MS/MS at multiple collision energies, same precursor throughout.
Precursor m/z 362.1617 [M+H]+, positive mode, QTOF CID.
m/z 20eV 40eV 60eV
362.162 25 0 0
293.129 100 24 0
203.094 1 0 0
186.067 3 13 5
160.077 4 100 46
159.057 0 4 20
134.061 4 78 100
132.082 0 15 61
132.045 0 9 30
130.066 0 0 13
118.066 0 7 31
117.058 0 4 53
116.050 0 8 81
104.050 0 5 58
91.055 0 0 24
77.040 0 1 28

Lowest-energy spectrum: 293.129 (C18H17N2O2+) on top. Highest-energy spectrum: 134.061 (C8H8NO+) on top.
What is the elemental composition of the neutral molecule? C20H19N5O2. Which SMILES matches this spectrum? O=C(NC1CC(=O)N(c2ccccc2)C1)c1ccccc1Cn1cncn1. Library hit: N-(5-oxo-1-phenylpyrrolidin-3-yl)-2-[(1H-1,2,4-triazol-1-yl)methyl]benzamide.
